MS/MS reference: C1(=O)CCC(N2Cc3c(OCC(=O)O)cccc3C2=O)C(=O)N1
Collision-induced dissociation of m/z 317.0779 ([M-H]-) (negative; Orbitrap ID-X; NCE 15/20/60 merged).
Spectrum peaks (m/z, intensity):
+++, 30-100%:
259.0720 [C13H11N2O4-] / 214.0503 [C12H8NO3-]
++, 5-30%:
317.0774 [C15H13N2O6-] / 213.0425 [C12H7NO3-] / 188.0346 [C10H6NO3-] / 160.0397 [C9H6NO2-] / 146.0242 [C8H4NO2-]
+, 0-5%:
216.0658 [C12H10NO3-] / 186.0553 [C11H8NO2-] / 148.0398 [C8H6NO2-] / 70.0293 [C3H4NO-] / 41.9981 [CNO-]
